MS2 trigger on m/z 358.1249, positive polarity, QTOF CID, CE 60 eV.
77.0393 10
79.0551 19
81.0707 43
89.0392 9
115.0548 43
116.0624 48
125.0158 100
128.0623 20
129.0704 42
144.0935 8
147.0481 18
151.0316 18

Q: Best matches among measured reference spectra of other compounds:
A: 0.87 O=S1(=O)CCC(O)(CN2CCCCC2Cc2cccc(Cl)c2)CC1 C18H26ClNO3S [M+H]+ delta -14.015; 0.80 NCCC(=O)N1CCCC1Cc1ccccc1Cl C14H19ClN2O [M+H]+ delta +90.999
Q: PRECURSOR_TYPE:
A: [M+H]+
Q: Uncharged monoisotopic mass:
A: 357.1165
Q: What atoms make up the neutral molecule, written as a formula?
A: C17H24ClNO3S
Q: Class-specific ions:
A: 125.0158 = chlorobenzyl; 77.0393 = phenyl
Q: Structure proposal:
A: O=S1(=O)CCC(O)(CN2CCCCC2c2cccc(Cl)c2)CC1
Q: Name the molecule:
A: 4-{[2-(3-chlorophenyl)piperidin-1-yl]methyl}-4-hydroxy-1lambda6-thiane-1,1-dione
